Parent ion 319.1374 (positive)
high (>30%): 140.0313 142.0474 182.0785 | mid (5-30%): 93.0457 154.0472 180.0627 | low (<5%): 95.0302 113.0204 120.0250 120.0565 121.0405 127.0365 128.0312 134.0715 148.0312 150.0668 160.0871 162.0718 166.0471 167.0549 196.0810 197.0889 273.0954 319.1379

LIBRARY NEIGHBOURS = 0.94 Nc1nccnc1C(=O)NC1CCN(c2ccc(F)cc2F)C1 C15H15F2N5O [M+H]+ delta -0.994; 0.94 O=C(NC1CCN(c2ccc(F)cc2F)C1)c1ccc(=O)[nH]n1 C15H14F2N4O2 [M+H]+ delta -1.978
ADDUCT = [M+H]+
CANDIDATE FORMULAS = C11H14N10O2 (0.0 ppm), C9H23ClN4O6 (-1.5 ppm), C16H16F2N4O (+2.8 ppm); 47 CHNOPSFCl formulas within 10 ppm
FORMULA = C16H16F2N4O
FRAGMENTS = 182.0785 C10H10F2N+, 180.0627 C10H8F2N+, 162.0718 C10H9FN+, 154.0472 C8H6F2N+, 150.0668 C7H8N3O+, 142.0474 C7H6F2N+, 140.0313 C7H4F2N+, 121.0405 C6H5N2O+
GROUPS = amide; aniline nitrogen; benzene ring; pyrrolidine; aryl fluoride
SMILES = Cc1cnc(C(=O)NC2CCN(c3ccc(F)cc3F)C2)cn1
INSTRUMENT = Bruker timsTOF Pro 2
COLLISION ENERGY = 40 eV
CCS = 171.7
